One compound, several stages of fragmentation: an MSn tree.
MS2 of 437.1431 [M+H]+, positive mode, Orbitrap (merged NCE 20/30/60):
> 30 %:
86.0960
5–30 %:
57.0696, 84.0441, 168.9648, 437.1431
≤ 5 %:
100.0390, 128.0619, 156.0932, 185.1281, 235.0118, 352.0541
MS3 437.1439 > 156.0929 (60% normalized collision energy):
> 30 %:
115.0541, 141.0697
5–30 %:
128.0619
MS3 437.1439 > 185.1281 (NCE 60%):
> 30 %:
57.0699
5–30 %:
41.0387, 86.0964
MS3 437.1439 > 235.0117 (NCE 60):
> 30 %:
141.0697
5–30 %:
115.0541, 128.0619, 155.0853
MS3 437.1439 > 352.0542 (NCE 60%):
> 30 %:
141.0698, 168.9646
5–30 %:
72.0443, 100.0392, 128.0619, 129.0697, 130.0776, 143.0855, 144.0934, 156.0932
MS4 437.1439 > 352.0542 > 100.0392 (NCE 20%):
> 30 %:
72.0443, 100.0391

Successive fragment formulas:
C21H30BrN2O3+ -(C9H18BrN2O3)-> C12H12+
C21H30BrN2O3+ -(C12H13BrO)-> C9H17N2O2+
C21H30BrN2O3+ -(C9H18N2O3)-> C12H12Br+
C21H30BrN2O3+ -(C5H11N)-> C16H19BrNO3+ -(C12H13BrO)-> C4H6NO2+
1. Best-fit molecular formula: C21H29BrN2O3
2. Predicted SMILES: CC(C)CN1CC(C(=O)NCC2(c3ccc(Br)cc3)CCOCC2)CC1=O
